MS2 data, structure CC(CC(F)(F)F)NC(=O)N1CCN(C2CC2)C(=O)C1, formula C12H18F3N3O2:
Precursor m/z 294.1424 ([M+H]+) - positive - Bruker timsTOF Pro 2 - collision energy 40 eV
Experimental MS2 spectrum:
139.0872 100
84.0814 68 C5H10N+
113.1080 51 C6H13N2+
84.0687 17 C4H8N2+
96.0815 13 C6H10N+
70.0658 13 C4H8N+
82.0658 12 C5H8N+
111.0924 5 C6H11N2+
91.0358 4 C4H5F2+
83.0609 4 C4H7N2+
96.0687 3 C5H8N2+
67.0547 2 C5H7+
197.0900 2 C7H12F3N2O+
94.0647 2 C6H8N+
Ion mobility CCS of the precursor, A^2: 159.6
